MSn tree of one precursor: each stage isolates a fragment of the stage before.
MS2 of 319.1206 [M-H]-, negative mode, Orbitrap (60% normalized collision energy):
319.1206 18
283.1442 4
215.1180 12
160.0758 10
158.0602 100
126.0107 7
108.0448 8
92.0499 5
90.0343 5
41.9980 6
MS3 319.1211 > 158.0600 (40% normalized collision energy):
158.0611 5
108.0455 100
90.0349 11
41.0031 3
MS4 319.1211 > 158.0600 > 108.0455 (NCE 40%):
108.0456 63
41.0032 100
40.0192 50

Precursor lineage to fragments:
C17H20ClN2O2- -(C7H12ClNO)-> C10H8NO- -(C4H2)-> C6H6NO-
formula: C17H21ClN2O2
smiles: O=C(NC1CCCCC1)c1cc(NC(=O)C2CC2)ccc1Cl
name: 2-chloro-N-cyclohexyl-5-[(cyclopropylcarbonyl)amino]benzamide
